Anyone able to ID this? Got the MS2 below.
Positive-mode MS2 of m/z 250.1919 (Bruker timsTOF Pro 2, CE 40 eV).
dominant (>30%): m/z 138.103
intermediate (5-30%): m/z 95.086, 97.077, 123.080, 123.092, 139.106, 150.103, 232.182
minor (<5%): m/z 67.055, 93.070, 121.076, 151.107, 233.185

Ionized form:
[M+H]+
What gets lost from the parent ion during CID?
H2O (water) to 232.182
Predicted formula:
C14H23N3O
Annotated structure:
CCc1cc(NCC2(O)CCCCC2)nc(C)n1
